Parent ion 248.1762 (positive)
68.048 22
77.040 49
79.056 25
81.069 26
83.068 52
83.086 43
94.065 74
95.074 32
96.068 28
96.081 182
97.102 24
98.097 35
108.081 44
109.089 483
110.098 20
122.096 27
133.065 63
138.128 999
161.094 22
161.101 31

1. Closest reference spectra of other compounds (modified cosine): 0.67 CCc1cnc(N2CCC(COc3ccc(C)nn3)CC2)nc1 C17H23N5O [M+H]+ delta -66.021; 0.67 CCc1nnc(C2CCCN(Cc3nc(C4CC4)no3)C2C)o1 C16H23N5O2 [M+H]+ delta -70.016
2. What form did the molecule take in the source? [M+H-CH3OH]+
3. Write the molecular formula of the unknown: C15H25N3O2
4. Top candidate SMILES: CCCC1(COC)CCCN1Cc1nc(C2CC2)no1
5. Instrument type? Bruker timsTOF Pro 2
6. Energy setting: 40 eV
7. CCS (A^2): 162.3
